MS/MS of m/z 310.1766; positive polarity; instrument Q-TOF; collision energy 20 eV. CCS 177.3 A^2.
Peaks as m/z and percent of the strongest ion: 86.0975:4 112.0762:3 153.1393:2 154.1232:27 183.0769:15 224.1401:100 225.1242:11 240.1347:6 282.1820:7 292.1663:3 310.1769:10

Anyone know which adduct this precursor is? [M+H]+
Monoisotopic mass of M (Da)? 309.1689
Determine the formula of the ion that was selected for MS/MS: C15H24N3O4+
What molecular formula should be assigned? C15H23N3O4
Rings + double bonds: 6
Q: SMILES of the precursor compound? CCCN1CCN(C(=O)c2cc(COC)on2)C(C)(C)C1=O
